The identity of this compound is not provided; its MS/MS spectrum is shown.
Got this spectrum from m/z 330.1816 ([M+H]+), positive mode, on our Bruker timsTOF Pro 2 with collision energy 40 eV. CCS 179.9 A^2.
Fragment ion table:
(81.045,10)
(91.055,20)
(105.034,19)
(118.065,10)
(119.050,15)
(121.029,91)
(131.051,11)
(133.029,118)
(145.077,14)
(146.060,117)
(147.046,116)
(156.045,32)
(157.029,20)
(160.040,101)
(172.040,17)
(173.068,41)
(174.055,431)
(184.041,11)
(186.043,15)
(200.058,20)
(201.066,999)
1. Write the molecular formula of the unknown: C18H23N3O3
2. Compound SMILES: c1cccc(Oc2cnn(C)c2)c1C(=O)N1CCCC(OC)CC1
